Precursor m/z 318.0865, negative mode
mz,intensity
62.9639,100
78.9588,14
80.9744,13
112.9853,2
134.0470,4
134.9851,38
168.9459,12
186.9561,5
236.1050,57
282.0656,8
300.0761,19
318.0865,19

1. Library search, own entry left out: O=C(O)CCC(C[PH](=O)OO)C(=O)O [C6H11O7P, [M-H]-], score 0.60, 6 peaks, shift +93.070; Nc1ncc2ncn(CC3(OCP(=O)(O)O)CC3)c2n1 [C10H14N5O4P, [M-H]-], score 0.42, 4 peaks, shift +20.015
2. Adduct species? [M-H]-
3. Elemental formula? C9H23NO7P2
4. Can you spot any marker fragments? 78.9588 = metaphosphate
5. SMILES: CCCCCN(C)CCC(O)(P(=O)(O)O)P(=O)(O)O
6. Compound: Ibandronic Acid
7. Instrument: Orbitrap ID-X, MSn scans merged into one pseudo-MS2
8. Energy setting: merged NCE 20/30/40/60
